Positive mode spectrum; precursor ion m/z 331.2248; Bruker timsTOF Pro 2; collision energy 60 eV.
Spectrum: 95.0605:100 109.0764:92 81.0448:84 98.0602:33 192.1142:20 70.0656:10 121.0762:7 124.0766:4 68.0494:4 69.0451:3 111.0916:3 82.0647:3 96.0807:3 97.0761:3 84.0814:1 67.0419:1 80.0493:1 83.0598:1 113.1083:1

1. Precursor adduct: [M+H]+
2. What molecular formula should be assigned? C17H26N6O
3. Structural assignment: CCn1ccnc1CN1CCCN(C(=O)C(C)n2cccn2)CC1
4. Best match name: 1-{4-[(1-ethyl-1H-imidazol-2-yl)methyl]-1,4-diazepan-1-yl}-2-(1H-pyrazol-1-yl)propan-1-one
